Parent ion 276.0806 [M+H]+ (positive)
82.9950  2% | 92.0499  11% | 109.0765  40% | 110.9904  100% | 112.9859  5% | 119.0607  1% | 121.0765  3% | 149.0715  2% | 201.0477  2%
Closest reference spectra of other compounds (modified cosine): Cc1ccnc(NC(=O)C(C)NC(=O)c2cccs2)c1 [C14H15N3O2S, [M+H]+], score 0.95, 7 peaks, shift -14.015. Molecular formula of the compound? C13H13N3O2S. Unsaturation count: 9. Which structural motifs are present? amide; pyridine; thiophene. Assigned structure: Cc1ccnc(NC(=O)CNC(=O)c2cccs2)c1. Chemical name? N-(4-methylpyridin-2-yl)-2-[(thiophen-2-yl)formamido]acetamide. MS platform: Bruker timsTOF Pro 2. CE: 40 eV. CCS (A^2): 162.7.
